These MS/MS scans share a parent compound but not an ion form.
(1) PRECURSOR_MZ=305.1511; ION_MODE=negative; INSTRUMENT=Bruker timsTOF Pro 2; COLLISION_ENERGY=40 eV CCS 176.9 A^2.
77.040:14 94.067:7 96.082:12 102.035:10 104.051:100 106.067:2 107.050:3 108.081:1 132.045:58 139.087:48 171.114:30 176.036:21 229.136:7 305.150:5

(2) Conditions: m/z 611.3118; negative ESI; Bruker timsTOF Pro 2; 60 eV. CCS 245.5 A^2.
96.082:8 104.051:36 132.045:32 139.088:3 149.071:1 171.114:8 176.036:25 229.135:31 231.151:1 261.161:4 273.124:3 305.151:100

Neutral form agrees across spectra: 306.1584 from 305.1511 as [M-H]-, 306.1595 from 611.3118 as [2M-H]-.
Predicted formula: C16H22N2O4. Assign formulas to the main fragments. from the [M-H]- precursor, 176.036 C9H6NO3-, 171.114 C8H15N2O2-, 139.087 C7H11N2O-, 132.045 C8H6NO-, 104.051 C7H6N-. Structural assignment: COC1(C)CCCN(C(=O)NCc2cccc(C(=O)O)c2)C1.
